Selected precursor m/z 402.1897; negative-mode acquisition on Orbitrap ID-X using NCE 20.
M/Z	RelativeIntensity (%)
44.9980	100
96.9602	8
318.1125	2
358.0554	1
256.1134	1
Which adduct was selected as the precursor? [M+HCOO]-
Formula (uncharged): C17H23N7O2
Any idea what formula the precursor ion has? C18H24N7O4-
